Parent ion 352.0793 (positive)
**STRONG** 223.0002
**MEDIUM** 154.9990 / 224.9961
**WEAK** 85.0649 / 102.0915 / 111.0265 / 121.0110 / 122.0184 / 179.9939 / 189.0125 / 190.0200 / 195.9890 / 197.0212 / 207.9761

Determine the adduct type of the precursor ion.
[M+H]+
Give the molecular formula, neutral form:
C15H17N3O3S2
Annotated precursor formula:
C15H18N3O3S2+
Which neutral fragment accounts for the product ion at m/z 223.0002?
C6H11NO2
Predicted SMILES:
c1sc(NC(=O)C(=O)NCC2CCCO2)nc1-c1ccc(C)s1
Instrument:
Bruker timsTOF Pro 2
Energy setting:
40 eV
CCS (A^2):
187.6
